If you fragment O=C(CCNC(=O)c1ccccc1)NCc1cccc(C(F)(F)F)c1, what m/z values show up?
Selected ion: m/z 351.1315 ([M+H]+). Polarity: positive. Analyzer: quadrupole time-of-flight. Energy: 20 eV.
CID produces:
105.034 (22), 134.061 (12), 176.071 (100), 230.080 (10), 351.132 (9)
Ion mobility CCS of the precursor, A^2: 185.2
